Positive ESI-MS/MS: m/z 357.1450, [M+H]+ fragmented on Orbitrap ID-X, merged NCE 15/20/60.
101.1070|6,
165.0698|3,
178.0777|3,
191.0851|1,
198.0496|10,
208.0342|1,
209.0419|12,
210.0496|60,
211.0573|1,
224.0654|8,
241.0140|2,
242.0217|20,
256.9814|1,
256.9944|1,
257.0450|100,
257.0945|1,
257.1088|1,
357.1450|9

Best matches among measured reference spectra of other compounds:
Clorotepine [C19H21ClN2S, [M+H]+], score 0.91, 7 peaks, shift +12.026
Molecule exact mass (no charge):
356.1381
Candidate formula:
C20H24N2S2
Determine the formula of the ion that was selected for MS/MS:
C20H25N2S2+
Formula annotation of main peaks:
257.0450 C15H13S2+, 242.0217 C14H10S2+, 210.0496 C14H10S+, 209.0419 C14H9S+, 198.0496 C13H10S+
If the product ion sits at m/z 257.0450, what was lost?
C5H12N2
Proper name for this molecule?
methiothepin
Canonical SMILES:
CSc1ccc2c(c1)C(N1CCN(C)CC1)Cc1ccccc1S2
